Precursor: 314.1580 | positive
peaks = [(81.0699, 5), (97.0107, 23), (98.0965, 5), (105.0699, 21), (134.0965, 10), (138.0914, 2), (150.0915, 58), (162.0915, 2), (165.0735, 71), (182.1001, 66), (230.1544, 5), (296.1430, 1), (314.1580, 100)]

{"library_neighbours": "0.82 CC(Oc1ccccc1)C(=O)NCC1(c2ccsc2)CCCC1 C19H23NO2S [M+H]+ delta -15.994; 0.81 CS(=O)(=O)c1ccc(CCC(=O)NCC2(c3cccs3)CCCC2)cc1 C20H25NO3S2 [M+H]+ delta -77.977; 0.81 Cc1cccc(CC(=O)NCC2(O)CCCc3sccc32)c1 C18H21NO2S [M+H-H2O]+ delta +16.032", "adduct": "[M+H]+", "formula": "C19H23NOS", "smiles": "Cc1cccc(CC(=O)NCC2(c3ccsc3)CCCC2)c1", "instrument": "Orbitrap ID-X", "collision_energy": "20% (normalized)"}
